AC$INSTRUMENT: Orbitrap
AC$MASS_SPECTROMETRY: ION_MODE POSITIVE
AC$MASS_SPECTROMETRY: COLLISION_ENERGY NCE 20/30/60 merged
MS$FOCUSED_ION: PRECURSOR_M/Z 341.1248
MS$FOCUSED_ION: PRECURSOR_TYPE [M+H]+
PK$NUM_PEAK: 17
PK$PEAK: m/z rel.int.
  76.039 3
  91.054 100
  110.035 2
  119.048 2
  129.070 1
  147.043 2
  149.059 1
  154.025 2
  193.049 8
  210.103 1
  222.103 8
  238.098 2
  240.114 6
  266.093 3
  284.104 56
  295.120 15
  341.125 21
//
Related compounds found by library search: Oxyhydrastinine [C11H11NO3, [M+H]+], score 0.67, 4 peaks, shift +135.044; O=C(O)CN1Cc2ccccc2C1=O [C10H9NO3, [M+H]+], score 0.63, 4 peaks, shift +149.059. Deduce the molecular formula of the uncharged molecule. C17H16N4O4. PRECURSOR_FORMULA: C17H17N4O4+. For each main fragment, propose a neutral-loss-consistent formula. 295.120 C16H15N4O2+; 240.114 C14H14N3O+; 222.103 C14H12N3+; 91.054 C7H7+; 76.039 C2H6NO2+. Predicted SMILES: O=C(O)CNC(=O)c1c(=O)cc(CCc2ccccc2)n2[nH]cnc12. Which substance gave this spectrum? Enarodustat.
